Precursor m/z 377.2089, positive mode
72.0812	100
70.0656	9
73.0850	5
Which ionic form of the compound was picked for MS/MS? [M+H]+
What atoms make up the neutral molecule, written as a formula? C21H24N6O
Identify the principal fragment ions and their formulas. 72.0812 C4H10N+, 70.0656 C4H8N+
Calculate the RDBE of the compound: 13
SMILES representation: CN(C)CCn1cc(C(=O)NCCNc2ncccc2C#N)c2ccccc21
MS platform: Bruker timsTOF Pro 2
CE: 60 eV
Collision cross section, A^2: 187.2
